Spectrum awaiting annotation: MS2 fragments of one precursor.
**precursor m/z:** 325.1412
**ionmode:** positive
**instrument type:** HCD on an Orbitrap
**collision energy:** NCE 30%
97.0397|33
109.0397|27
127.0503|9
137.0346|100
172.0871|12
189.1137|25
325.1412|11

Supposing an [M+H]+ ion, M works out to 325.1412 - 1.0073 = 324.1339 Da.
Tolerance 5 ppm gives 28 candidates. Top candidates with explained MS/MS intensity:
C16H16N6O2 +1.4 ppm, 100%
C13H17FN6O3 -2.1 ppm, 100%
C14H21N4O3P -3.7 ppm, 100%
C15H21ClN4O2 -4.3 ppm, 100%
Rather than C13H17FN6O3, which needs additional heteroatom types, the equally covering C16H16N6O2 is selected (+1.4 ppm, RDBE 12).
The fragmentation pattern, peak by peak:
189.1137 C10H13N4+, loss of C6H4N2O2
172.0871 C10H10N3+, loss of C6H7N3O2
137.0346 C6H5N2O2+, loss of C10H12N4
109.0397 C5H5N2O+, loss of C11H12N4O
97.0397 C4H5N2O+, loss of C12H12N4O
Annotated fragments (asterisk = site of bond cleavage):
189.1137 *NCc1cncc(-c2ccnn2C)c1
172.0871 *Cc1cncc(-c2ccnn2C)c1
137.0346 *C(=O)Cn1ncccc1=O
109.0397 *Cn1ncccc1=O
Best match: n1cc(CNC(=O)Cn2ncccc2=O)cc(-c2ccnn2C)c1 [C16H16N6O2]
